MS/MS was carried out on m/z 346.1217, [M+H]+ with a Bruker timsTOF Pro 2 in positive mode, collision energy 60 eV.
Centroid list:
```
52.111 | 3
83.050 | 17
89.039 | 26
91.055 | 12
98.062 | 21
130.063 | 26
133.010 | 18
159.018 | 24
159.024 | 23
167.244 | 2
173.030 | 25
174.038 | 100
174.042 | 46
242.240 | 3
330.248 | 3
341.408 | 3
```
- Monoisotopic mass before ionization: 345.1147
- What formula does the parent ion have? C17H20N3O3S+
- Annotation, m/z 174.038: C10H8NS+
- What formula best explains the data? C17H19N3O3S
- Note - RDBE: 10
- Which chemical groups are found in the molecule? amide, alcohol, benzene ring, piperidine, thiazole
- Propose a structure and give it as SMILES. Cc1nc(-c2cccc(C(=O)N3CCCC(O)(C(N)=O)C3)c2)cs1
